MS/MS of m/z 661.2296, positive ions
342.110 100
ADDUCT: [2M+Na]+
FORMULA: C15H17F4NO2
PRECURSOR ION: C30H34F8N2NaO4+
INSTRUMENT: Bruker timsTOF Pro 2
COLLISION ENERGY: 20/40/60 eV combined
CCS: 255.4
